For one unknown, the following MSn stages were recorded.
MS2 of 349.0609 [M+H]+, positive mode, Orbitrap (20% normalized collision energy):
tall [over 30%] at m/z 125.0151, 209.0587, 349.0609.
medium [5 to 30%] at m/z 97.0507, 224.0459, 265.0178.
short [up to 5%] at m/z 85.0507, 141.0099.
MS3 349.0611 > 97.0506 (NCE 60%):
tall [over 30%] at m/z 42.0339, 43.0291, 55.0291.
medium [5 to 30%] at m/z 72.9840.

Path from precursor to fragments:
C16H15Cl2N4O+ -(C13H10Cl2O)-> C3H5N4+
Question: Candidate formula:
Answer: C16H14Cl2N4O
Question: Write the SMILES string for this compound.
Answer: Clc1ccc(OCc2ccccc2Cl)c(CNc2ncn[nH]2)c1
